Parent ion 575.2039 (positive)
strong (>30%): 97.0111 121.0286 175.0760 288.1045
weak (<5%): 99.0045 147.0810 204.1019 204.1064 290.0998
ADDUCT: [2M+H]+
NEUTRAL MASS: 287.0980
FORMULA: C16H17NO2S
RDBE: 9
SMILES: O=C(NCc1cccs1)c1ccc(OCC2CC2)cc1
INSTRUMENT: Bruker timsTOF Pro 2
COLLISION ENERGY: 20/40/60 eV combined
CCS: 246.9
